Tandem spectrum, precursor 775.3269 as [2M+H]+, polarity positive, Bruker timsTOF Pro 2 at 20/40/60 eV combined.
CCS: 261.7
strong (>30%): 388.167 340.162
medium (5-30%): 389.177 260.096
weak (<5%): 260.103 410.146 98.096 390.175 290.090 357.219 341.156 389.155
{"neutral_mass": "387.1592", "formula": "C18H24F3N3OS", "smiles": "CSC1CCCC(NC(=O)C2CCc3nc(C)nc(C(F)(F)F)c3C2)C1"}
